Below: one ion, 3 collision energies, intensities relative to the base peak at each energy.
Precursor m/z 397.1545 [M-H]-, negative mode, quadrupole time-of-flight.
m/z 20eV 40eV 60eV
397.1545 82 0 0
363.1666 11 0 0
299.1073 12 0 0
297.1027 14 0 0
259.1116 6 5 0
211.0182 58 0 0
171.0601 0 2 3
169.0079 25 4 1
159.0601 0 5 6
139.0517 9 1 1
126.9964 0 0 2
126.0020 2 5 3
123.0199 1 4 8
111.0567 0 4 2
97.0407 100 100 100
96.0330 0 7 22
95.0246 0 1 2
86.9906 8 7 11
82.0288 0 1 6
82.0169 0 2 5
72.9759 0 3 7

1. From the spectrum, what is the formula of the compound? C17H26N4O5S
2. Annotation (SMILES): Cc1cc(NC(=O)CSCC(=O)N2CCN(C(=O)OC(C)(C)C)CC2)no1
